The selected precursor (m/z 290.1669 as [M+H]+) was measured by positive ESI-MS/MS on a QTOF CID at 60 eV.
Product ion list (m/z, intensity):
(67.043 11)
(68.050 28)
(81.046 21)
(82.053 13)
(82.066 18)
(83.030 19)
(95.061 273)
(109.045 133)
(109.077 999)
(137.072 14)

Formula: C16H20FN3O
Smiles: CC(CNC(=O)CCc1cncn1C)c1ccc(F)cc1
